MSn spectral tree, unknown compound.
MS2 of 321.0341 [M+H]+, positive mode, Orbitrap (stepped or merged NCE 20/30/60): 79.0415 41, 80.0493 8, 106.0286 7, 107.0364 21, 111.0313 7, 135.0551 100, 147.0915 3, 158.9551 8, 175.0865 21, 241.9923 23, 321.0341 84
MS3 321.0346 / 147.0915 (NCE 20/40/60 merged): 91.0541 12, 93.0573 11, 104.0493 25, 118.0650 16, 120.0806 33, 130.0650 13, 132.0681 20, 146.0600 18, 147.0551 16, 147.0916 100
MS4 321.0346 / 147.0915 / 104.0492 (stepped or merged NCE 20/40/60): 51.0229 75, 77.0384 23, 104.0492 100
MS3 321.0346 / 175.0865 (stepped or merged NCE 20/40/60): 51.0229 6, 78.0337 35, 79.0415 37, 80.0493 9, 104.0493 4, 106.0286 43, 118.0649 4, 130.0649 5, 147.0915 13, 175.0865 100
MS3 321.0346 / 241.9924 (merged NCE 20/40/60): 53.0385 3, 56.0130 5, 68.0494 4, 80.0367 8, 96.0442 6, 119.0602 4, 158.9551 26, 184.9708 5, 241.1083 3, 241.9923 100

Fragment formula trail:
C13H14BrN4O+, minus C4H3BrN2O gives C9H11N2+, minus C2H5N gives C7H6N+
C13H14BrN4O+, minus C3H3BrN2 gives C10H11N2O+
C13H14BrN4O+, minus C5H5N gives C8H9BrN3O+
Molecular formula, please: C13H13BrN4O. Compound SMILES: O=C(c1ccncc1)N1CC(Cn2cc(Br)cn2)C1.
